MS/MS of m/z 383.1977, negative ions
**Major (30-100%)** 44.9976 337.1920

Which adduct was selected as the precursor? [M+HCOO]-
Neutral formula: C21H26N2O2
PRECURSOR_FORMULA: C22H27N2O4-
Assign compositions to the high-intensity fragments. 337.1920 C21H25N2O2-
functional_groups: amide, benzene ring, pyridine
Q: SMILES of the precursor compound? Cc1ccccc1CCC(=O)NC(c1cccnc1)C1CCOCC1
Which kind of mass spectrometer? Orbitrap ID-X
Collision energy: 20% (normalized)
